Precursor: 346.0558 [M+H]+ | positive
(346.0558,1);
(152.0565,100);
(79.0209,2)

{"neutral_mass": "345.0474", "candidate_formulas": "C12H22Cl2NO2PS (-0.2 ppm), C13H11F3N3O3P (-1.4 ppm), C13H12FNO9 (-3.1 ppm), C10H12N5O7P (+3.2 ppm), C7H16ClF3N3O5P (+4.9 ppm); 55 CHNOPSFCl formulas within 5 ppm", "formula": "C10H12N5O7P", "smiles": "O=C1N=C(N)N=C2C1N=CN2C1OC2COP(=O)(O)OC2C1O", "instrument": "Orbitrap ID-X", "collision_energy": "NCE 30"}
